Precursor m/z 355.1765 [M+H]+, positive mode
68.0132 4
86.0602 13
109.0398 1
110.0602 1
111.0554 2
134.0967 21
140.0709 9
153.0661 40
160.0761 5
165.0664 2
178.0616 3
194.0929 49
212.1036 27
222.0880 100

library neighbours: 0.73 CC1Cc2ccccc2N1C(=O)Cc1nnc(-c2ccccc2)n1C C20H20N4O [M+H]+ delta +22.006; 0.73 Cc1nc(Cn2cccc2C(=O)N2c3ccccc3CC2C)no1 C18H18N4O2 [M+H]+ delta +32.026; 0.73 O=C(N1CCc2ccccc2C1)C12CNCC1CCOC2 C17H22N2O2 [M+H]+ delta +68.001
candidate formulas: C19H22N4O3 (+0.1 ppm), C13H23N8O2P (+3.0 ppm), C18H26O7 (+3.9 ppm), C16H28F2O4S (+4.5 ppm); 26 CHNOPSFCl formulas within 5 ppm
formula: C19H22N4O3
class: Indoles and derivatives
smiles: n1c(CC(=O)N2c3ccccc3CC2C)[nH]c(N2CCOCC2)cc1=O
instrument: Orbitrap ID-X
collision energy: 45% (normalized)
